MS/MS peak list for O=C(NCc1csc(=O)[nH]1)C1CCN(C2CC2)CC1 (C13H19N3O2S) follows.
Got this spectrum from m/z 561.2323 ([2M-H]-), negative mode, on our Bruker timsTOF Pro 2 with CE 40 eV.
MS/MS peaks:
167.1175:19[C9H15N2O-] 237.1070:30 280.1122:100[C13H18N3O2S-]
CCS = 241.6
